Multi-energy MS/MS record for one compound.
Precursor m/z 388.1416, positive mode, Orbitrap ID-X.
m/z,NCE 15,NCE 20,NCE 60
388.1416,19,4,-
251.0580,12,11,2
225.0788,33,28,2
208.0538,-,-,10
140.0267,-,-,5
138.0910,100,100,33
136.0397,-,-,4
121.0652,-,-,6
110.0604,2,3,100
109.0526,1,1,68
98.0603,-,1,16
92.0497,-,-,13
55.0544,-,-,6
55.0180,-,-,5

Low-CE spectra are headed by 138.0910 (C8H12NO+); high-CE spectra are headed by 110.0604 (C6H8NO+).
Which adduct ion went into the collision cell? [M+H]+. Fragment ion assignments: 251.0580 C12H12ClN2O2+; 225.0788 C11H14ClN2O+; 208.0538 C11H11ClNO+; 138.0910 C8H12NO+; 110.0604 C6H8NO+; 98.0603 C5H8NO+; 92.0497 C6H6N+. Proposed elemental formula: C20H22ClN3O3. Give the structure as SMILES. c1(OCC)ccccc1NC(=O)NCC1CC(=O)N(c2ccc(Cl)cc2)C1.
